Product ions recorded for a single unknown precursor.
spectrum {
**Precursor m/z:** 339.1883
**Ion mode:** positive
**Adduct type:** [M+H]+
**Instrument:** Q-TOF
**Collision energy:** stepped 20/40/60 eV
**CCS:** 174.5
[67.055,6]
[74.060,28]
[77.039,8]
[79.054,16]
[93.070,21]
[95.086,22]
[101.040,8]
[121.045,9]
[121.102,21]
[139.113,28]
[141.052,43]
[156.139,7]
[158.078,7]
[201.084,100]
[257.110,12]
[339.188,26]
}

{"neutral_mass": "338.1806", "formula": "C18H24F2N2O2", "rdbe": "7", "smiles": "O=C(NCCc1ccc(F)cc1F)NC1CCOC2(CCCC2)C1"}
